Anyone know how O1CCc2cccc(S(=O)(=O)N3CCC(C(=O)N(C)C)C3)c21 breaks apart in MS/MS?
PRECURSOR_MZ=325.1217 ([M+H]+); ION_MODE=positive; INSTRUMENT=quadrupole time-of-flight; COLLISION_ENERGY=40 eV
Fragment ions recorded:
strong (>30%): 200.1077 119.0500 91.0549 183.0118 135.0451
medium (5-30%): 185.0839 171.0810 125.1082 72.0449 100.0761 108.0124 82.0653
weak (<5%): 172.1127 205.0646 68.0498 107.0502
